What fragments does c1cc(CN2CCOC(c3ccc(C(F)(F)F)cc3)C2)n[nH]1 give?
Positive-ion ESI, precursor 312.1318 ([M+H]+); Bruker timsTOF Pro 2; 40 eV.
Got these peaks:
m/z & I & Ion \\
81.046 & 999 &  \\
159.042 & 77 & C8H6F3+ \\
177.053 & 71 & C8H8F3O+ \\
188.069 & 167 & C9H9F3N+ \\
200.069 & 451 & C10H9F3N+ \\
214.085 & 269 & C11H11F3N+ \\
232.095 & 584 & C11H13F3NO+ \\
251.080 & 213 & C13H10F3N2+ \\
CCS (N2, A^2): 172.7
